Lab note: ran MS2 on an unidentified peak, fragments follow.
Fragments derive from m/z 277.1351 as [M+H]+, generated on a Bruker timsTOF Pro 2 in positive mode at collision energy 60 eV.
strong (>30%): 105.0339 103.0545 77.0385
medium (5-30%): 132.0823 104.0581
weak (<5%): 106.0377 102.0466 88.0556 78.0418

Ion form [M+H]+; neutral M computed as 277.1351 - 1.0073 = 276.1278.
Formula: C15H17FN2O2, +1.5 ppm, RDBE 8 (one of 18 candidates at 10 ppm).
Major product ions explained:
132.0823 C6H11FNO+, loss of C9H7NO
88.0556 C4H7FN+, loss of C11H11NO2
77.0385 C6H5+, loss of C9H13FN2O2; phenyl
Substructure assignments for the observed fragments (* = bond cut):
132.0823 *CN1CC(F)CC1CO
88.0556 *C1CC(F)CN1*
77.0385 *c1ccccc1
Note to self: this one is c1(-c2ccccc2)cnc(CN2CC(F)CC2CO)o1, C15H17FN2O2.
